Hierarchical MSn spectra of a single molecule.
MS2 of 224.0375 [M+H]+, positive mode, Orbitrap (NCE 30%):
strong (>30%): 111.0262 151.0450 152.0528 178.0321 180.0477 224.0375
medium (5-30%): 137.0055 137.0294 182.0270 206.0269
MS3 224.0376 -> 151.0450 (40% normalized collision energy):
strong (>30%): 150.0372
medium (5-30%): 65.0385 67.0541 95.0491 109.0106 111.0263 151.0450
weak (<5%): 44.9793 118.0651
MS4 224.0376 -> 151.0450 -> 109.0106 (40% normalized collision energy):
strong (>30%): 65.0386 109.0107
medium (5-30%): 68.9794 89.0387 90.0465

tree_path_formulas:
C10H10NO3S+ -(C2HO3)-> C8H9NS+ -(C2H4N)-> C6H5S+
- Give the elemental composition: C10H9NO3S
- Canonical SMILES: Cc1nc(-c2cc(C(=O)O)oc2C)cs1
